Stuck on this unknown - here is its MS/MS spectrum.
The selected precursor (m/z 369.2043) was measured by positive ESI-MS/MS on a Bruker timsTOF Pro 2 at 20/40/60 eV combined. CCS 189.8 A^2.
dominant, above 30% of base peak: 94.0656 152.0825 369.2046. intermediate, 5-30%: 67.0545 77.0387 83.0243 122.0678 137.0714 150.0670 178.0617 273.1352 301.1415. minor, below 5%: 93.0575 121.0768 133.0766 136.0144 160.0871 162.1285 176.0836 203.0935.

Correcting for [M+H]+, the parent compound comes out at 369.2043 - 1.0073 = 368.1970 Da.
53 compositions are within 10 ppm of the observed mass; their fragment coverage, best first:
C19H24N6O2 +2.6 ppm, 99%
C16H25FN6O3 -0.5 ppm, 85%
C16H28N6O2S -6.6 ppm, 83%
C10H26FN10O2P +2.3 ppm, 79%
C14H24F4N6O +6.1 ppm, 78%
C19H24N6O2 explains the most fragment signal, so it is taken as the formula (+2.6 ppm, 11 rings plus double bonds).
Explaining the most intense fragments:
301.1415 C14H17N6O2+, loss of C5H8
178.0617 C8H8N3O2+, loss of C11H17N3
152.0825 C7H10N3O+, loss of C12H15N3O
150.0670 C7H8N3O+, loss of C12H17N3O
94.0656 C6H8N+, loss of C13H17N5O2
83.0243 C3H3N2O+, loss of C16H22N4O
67.0545 C5H7+, loss of C14H18N6O2
Each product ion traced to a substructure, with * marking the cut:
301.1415 *n1nnc2c1CC(c1nc(-c3coc(CCC)n3)no1)CC2
178.0617 *c1nc(-c2coc(CCC)n2)no1
67.0545 *C1CCCC1
Our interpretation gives 1-cyclopentyl-6-[3-(2-propyl-1,3-oxazol-4-yl)-1,2,4-oxadiazol-5-yl]-4,5,6,7-tetrahydro-1H-1,2,3-benzotriazole (C19H24N6O2): n1oc(C2CCc3nnn(C4CCCC4)c3C2)nc1-c1coc(CCC)n1
